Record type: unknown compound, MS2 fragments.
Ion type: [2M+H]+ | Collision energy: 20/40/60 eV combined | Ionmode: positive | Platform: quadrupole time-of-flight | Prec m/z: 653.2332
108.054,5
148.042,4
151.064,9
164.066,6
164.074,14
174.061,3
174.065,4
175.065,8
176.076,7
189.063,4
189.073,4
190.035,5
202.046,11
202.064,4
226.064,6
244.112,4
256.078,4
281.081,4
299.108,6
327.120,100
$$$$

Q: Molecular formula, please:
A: C15H14N6O3
Q: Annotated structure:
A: Cn1cc(NC(=O)c2cn(-c3ccc4c(c3)OCCO4)nn2)cn1
